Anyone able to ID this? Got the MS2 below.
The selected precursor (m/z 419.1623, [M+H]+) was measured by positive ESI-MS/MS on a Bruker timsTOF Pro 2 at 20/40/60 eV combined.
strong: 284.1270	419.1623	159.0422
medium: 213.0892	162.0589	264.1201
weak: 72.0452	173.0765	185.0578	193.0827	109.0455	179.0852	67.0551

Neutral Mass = 418.1538
Fragments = 213.0892 C12H12F3+; 162.0589 C6H12NO2S+; 159.0422 C8H6F3+; 72.0452 C3H6NO+
Formula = C19H25F3N2O3S
Rdbe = 7
Smiles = O=C(NCCN1CCS(=O)(=O)CC1)C1(c2cccc(C(F)(F)F)c2)CCCC1
